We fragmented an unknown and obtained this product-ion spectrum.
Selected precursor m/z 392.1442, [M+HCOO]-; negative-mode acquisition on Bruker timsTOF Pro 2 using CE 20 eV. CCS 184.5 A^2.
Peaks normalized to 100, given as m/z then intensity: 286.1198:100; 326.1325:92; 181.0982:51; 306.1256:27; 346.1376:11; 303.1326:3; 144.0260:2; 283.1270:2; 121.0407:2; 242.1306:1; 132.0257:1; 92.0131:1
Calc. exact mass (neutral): 347.1457
Annotated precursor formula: C16H21F3N3O5-
Q: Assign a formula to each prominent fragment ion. 326.1325 C15H18F2N3O3-, 286.1198 C15H16N3O3-, 181.0982 C9H13N2O2-
Q: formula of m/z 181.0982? C9H13N2O2-
Seeing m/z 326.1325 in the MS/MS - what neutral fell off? CH3FO2
Neutral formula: C15H20F3N3O3
Total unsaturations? 6
Substructures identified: amide; pyrrolidine; trifluoromethyl
Canonical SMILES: CCC(CC)c1cc(C(=O)N2CC(C(N)=O)C(C(F)(F)F)C2)on1
